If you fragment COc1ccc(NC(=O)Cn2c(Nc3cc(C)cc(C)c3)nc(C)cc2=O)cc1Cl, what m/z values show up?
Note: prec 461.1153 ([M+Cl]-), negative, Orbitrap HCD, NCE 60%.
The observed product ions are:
145.0763 [64]
228.1132 [59]
242.0382 [59]
269.0490 [100]
